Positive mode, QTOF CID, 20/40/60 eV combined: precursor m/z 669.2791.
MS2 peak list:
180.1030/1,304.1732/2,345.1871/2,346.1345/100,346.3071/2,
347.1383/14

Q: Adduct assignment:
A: [2M+Na]+
Q: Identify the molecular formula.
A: C16H19F2N3O2
